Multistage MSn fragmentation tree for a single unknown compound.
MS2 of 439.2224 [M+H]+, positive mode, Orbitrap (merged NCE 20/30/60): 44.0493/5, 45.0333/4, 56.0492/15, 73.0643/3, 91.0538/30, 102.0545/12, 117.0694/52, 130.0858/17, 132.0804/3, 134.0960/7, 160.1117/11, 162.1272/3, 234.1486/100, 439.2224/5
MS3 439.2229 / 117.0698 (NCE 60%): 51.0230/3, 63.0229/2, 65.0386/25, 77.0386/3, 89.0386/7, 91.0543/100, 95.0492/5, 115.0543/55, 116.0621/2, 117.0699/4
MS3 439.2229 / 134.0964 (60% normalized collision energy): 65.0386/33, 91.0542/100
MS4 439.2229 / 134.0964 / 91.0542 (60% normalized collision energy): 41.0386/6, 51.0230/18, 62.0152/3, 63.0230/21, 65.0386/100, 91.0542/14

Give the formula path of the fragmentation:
C25H31N2O5+, minus C16H22N2O5 gives C9H9+
C25H31N2O5+, minus C16H19NO5 gives C9H12N+, minus C2H5N gives C7H7+
{"formula": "C25H30N2O5", "class": "Carboxylic acids and derivatives / Amino acids, peptides, and analogues", "smiles": "CCOC(=O)C(CCc1ccccc1)NC(C)C(=O)N1Cc2ccccc2CC1C(=O)O", "name": "quinapril"}
